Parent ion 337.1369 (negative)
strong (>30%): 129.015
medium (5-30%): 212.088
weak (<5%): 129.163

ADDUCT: [M-H]-
FORMULA: C17H20F2N2O3
SMILES: O=C1CCCC(C(=O)NC2CCCC2Oc2cc(F)cc(F)c2)N1
NAME: (2R)-N-[(1RS,2SR)-2-(3,5-difluorophenoxy)cyclopentyl]-6-oxopiperidine-2-carboxamide
INSTRUMENT: Bruker timsTOF Pro 2
COLLISION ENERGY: 20 eV
CCS: 198.2
